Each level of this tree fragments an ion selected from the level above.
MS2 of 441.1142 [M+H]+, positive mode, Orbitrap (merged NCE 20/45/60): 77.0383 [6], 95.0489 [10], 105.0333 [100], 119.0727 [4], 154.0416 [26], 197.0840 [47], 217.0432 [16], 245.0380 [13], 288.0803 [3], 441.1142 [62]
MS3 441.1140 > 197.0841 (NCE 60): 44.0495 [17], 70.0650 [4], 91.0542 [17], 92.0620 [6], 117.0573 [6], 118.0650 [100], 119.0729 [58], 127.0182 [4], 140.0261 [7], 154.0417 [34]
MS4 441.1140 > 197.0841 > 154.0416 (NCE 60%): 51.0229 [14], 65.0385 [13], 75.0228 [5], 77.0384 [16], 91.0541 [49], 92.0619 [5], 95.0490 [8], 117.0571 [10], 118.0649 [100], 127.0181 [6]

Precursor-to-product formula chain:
C22H22ClN4O2S+ -(C12H8N2O2S)-> C10H14ClN2+ -(C2H5N)-> C8H9ClN+
FORMULA: C22H21ClN4O2S
SMILES: O=C(Nc1nc(CC(=O)N2CCN(c3ccccc3Cl)CC2)cs1)c1ccccc1
